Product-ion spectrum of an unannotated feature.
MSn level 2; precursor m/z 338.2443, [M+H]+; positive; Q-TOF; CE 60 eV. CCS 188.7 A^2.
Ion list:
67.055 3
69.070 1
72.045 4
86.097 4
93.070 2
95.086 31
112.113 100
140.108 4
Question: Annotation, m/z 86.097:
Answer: C5H12N+
Question: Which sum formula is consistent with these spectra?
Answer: C18H31N3O3
Question: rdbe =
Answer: 5
Question: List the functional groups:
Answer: amide
Question: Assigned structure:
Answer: CC(=O)NC1(C(=O)NCCC(=O)NC2CCCC2)CCC(C)CC1
Question: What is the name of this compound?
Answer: N-cyclopentyl-3-[(1-acetamido-4-methylcyclohexyl)formamido]propanamide
